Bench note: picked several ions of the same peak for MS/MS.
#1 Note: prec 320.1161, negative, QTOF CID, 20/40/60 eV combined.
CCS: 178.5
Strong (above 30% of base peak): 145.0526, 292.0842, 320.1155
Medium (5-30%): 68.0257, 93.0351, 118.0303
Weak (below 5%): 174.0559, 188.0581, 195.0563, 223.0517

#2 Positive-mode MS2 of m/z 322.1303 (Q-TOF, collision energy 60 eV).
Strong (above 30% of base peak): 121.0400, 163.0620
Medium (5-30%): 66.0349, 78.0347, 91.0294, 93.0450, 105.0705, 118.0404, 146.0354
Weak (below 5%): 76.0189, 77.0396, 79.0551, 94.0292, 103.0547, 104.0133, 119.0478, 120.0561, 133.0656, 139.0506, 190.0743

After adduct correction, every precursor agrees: 321.1234 from 320.1161 as [M-H]-; 321.1230 from 322.1303 as [M+H]+.
Neutral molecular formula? C17H15N5O2
Which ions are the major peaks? from the [M+H]+ precursor, 121.0400 C6H5N2O+; 105.0705 C8H9+; 93.0450 C5H5N2+; 91.0294 C5H3N2+; 78.0347 C5H4N+
Enter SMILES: O=C(NC1CCOc2ccccc21)c1ccnc(-n2cncn2)c1
